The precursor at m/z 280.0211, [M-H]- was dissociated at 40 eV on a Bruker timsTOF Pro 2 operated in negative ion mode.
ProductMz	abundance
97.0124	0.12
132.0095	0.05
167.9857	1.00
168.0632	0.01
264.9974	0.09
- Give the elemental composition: C13H12ClNO2S
- Predicted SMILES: COc1ccc(NC(=O)c2ccc(C)s2)cc1Cl
